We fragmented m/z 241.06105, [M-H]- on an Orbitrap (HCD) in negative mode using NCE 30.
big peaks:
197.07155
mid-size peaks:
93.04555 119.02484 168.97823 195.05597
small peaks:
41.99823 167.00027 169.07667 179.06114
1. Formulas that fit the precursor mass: C8H11ClN6O (+0.2 ppm), C7H11N6O2P (+0.9 ppm), C13H10N2O3 (-3.4 ppm), C13H13ClF2 (+3.9 ppm); 11 CHNOPSFCl formulas within 5 ppm
2. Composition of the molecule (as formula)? C13H10N2O3
3. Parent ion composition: C13H9N2O3-
4. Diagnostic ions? 41.99823 = cyanate
5. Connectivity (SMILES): c1cncc(NC(=O)c2ccccc2)c1C(=O)O
